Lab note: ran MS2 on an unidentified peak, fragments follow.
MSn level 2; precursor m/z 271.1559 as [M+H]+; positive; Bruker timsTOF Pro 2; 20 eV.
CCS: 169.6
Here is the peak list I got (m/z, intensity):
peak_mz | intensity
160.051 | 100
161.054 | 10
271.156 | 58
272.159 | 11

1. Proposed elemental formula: C15H18N4O
2. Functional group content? urea, pyridine, imidazole
3. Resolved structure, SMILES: C1(NC(=O)Nc2ccc3nccn3c2)CC1C1CC1C
